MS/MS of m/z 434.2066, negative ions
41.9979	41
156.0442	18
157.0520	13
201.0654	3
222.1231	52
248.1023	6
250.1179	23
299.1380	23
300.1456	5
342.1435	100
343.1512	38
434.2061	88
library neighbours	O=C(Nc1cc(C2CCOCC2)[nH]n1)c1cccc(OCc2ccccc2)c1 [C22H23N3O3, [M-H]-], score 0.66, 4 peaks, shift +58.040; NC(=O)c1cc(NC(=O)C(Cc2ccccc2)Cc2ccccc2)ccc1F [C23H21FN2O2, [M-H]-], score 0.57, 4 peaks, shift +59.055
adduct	[M-H]-
candidate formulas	C18H31F6N3S (-0.9 ppm), C19H38N3O2PS2 (-1.0 ppm), C17H30FN5O7 (+2.2 ppm), C25H29N3O4 (-4.4 ppm), C15H33ClF3N7S (-4.6 ppm); 55 CHNOPSFCl formulas within 5 ppm
formula	C25H29N3O4
neutral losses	C7H8 (toluene) to 342.1435
diagnostic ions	41.9979 = cyanate
smiles	c1cccc(COc2ccc(C3NC(=O)NC4=C3C(=O)N(CCCOC(C)C)C4)cc2)c1
instrument	Orbitrap ID-X
collision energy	merged NCE 20/30/60
